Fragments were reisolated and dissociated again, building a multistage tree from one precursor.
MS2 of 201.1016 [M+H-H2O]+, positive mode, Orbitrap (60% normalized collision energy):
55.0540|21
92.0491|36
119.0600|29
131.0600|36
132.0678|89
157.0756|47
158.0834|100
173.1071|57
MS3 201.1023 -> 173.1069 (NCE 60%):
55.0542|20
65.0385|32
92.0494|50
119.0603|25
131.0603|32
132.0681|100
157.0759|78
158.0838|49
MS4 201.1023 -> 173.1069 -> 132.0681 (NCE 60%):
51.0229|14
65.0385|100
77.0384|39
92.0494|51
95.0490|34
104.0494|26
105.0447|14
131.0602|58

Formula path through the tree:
C12H13N2O+ -(CO)-> C11H13N2+ -(C3H5)-> C8H8N2+
Molecular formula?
C12H14N2O2
Proper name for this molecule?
3-(1H-1,3-benzodiazol-2-yl)-2,2-dimethylpropanoic acid
Report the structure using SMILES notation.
CC(C)(Cc1nc2ccccc2[nH]1)C(=O)O
